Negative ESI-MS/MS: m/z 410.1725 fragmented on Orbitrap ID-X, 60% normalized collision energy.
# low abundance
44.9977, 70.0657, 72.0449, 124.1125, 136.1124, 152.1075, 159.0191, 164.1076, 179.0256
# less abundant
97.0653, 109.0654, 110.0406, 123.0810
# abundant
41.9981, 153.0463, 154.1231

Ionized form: [M+HCOO]-. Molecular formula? C18H24FN3O4. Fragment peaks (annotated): 154.1231 C9H16NO-, 136.1124 C9H14N-, 123.0810 C8H11O-, 110.0406 C6H5FN-, 109.0654 C7H9O-, 97.0653 C6H9O-, 70.0657 C4H8N-, 41.9981 CNO-. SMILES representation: NC(=O)c1cc(NC(=O)N2CCOCC2C2CCCCC2O)ccc1F.
